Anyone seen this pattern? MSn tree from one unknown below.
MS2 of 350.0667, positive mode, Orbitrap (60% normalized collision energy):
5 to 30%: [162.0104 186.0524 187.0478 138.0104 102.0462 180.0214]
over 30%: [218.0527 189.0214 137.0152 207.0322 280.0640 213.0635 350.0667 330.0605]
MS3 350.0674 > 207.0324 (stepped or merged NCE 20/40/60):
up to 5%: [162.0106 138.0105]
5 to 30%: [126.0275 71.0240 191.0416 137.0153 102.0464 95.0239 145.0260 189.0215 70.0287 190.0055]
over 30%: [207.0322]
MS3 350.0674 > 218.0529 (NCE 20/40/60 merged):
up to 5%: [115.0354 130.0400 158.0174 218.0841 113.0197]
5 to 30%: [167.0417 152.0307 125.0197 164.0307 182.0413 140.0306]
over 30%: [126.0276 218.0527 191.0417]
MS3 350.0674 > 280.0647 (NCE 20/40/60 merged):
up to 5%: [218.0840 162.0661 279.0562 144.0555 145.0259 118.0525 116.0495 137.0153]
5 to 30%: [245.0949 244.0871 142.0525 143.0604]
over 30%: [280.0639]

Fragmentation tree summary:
C17H12ClF3N3+ -(C6H6ClF)-> C11H6F2N3+
C17H12ClF3N3+ -(CHF3)-> C16H11ClN3+
Question: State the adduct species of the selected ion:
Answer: [M+H]+
Question: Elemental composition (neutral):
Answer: C17H11ClF3N3
Question: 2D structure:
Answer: FC(F)(F)c1ccc(Nc2nccc(-c3cccc(Cl)c3)n2)cc1
